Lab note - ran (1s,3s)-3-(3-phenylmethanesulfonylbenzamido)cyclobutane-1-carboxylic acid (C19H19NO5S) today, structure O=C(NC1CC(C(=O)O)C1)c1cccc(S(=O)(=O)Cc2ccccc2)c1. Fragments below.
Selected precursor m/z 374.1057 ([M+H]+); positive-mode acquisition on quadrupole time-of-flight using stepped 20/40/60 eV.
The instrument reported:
ABUNDANT [30-100%]: 259.0430 356.0956 91.0548
LESS ABUNDANT [5-30%]: 153.0013 104.0264 201.0786 125.0061 152.0624 374.1058 76.0309 261.0411 165.0699
LOW ABUNDANCE [0-5%]: 98.0606 122.9904 169.0659
